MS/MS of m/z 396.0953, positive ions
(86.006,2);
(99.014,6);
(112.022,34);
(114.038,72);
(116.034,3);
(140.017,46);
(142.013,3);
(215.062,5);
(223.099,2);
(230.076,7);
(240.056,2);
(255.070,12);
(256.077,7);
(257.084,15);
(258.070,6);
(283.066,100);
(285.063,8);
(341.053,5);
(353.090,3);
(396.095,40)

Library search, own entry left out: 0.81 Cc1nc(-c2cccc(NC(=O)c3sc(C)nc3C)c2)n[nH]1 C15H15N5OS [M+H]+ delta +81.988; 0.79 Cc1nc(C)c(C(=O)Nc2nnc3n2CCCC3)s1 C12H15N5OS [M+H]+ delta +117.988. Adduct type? [M+H]+. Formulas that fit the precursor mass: C19H17N5OS2 (+1.4 ppm), C15H18Cl2F3N5 (-2.8 ppm), C10H23ClFN5O4S2 (+4.1 ppm), C15H15ClFN7O3 (-7.3 ppm); 172 CHNOPSFCl formulas within 10 ppm. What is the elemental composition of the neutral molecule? C19H17N5OS2. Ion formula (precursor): C19H18N5OS2+. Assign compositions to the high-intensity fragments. 283.066 C14H11N4OS+, 257.084 C13H13N4S+, 140.017 C6H6NOS+, 114.038 C5H8NS+, 112.022 C5H6NS+. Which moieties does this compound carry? amide; benzene ring; imidazole; thiazole. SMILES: CCc1ncc(C(=O)Nc2nc(-c3ccccc3)c(-c3nccn3C)s2)s1. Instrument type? Bruker timsTOF Pro 2. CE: 40 eV. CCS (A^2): 199.1.
